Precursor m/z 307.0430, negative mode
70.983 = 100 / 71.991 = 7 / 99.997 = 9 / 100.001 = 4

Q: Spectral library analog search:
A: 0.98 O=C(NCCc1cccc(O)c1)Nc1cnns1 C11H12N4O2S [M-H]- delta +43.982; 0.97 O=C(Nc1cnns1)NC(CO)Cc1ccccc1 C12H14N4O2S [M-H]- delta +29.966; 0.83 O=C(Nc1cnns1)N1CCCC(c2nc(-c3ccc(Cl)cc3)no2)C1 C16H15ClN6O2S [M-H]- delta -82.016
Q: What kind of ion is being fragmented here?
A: [M-H]-
Q: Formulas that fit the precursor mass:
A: C13H13ClN4OS (+1.4 ppm), C12H11F3O6 (-1.6 ppm), C11H6F6N4 (+2.0 ppm), C11H15ClFN2O3P (+3.2 ppm), C9H12F4O7 (-5.3 ppm); 80 CHNOPSFCl formulas within 10 ppm
Q: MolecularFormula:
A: C13H13ClN4OS
Q: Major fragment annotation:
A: 99.997 C2H2N3S-
Q: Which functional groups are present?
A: urea, benzene ring, aryl chloride
Q: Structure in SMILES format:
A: O=C(Nc1cnns1)NC1(c2ccc(Cl)cc2)CCC1
Q: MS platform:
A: Bruker timsTOF Pro 2
Q: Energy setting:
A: 60 eV
Q: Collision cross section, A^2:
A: 170.7
